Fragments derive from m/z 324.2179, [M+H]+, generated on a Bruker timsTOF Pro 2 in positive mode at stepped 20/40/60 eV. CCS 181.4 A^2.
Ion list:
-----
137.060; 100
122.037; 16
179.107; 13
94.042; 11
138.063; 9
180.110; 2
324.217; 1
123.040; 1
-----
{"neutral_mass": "323.2097", "formula": "C18H29NO4", "fragments": "179.107 C11H15O2+; 137.060 C8H9O2+; 122.037 C7H6O2+; 94.042 C6H6O+", "smiles": "COCC1CC(OC)CN1Cc1ccc(OC(C)C)c(OC)c1", "name": "(2S,4R)-4-methoxy-1-{[3-methoxy-4-(propan-2-yloxy)phenyl]methyl}-2-(methoxymethyl)pyrrolidine"}
